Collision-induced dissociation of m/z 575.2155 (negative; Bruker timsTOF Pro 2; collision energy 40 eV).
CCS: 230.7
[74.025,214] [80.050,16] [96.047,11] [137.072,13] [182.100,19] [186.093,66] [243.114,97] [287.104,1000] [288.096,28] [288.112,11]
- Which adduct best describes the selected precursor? [2M-H]-
- What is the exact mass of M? 288.1110
- Neutral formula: C15H16N2O4
- Fragment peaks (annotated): 287.104 C15H15N2O4-; 243.114 C14H15N2O2-; 186.093 C12H12NO-; 74.025 C2H4NO2-
- What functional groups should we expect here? carboxylic acid; amide; benzene ring
- SMILES: Cc1nc(CCC(=O)NCC(=O)O)oc1-c1ccccc1
